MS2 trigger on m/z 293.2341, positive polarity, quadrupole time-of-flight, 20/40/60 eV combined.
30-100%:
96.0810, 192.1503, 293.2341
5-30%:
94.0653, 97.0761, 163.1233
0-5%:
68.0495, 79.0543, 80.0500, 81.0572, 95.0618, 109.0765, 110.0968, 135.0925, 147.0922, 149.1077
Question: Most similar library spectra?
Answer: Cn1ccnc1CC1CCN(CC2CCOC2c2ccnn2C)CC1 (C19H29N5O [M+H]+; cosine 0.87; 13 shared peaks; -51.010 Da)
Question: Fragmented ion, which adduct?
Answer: [M+H]+
Question: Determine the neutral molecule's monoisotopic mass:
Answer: 292.2263
Question: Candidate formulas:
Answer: C16H28N4O (+1.8 ppm), C13H29FN4O2 (-2.2 ppm), C14H33N2O2P (-3.9 ppm), C15H32O5 (+6.3 ppm), C9H25FN10 (+7.0 ppm); 7 CHNOPSFCl formulas within 10 ppm
Question: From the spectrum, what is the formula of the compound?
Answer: C16H28N4O
Question: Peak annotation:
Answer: 192.1503 C11H18N3+, 163.1233 C10H15N2+, 97.0761 C5H9N2+, 96.0810 C6H10N+, 94.0653 C6H8N+
Question: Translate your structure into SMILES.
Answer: CC(C)NC(=O)CCN1CCC(Cc2nccn2C)CC1
Question: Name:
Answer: 3-{4-[(1-methyl-1H-imidazol-2-yl)methyl]piperidin-1-yl}-N-(propan-2-yl)propanamide
